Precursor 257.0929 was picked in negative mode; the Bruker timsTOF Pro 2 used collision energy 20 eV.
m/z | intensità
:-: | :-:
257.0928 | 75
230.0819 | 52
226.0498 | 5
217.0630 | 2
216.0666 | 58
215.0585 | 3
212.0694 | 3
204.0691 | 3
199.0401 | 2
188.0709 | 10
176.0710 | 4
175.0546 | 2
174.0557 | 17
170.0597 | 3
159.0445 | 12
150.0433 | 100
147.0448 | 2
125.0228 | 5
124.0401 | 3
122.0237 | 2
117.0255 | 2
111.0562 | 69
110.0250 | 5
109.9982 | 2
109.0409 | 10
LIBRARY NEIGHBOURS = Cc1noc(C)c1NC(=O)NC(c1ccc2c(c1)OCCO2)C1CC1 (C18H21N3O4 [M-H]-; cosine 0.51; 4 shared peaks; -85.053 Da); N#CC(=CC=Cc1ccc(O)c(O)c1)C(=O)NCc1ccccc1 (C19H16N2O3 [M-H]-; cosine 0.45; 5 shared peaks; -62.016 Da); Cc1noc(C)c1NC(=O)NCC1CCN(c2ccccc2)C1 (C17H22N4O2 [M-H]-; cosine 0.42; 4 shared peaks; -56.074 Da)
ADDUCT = [M-H]-
FORMULA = C14H14N2O3
FRAGMENTS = 216.0666 C12H10NO3-, 150.0433 C7H6N2O2-, 111.0562 C5H7N2O-
RDBE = 9
SMILES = N#CCC1(O)CN(C(=O)C2Cc3ccccc3O2)C1
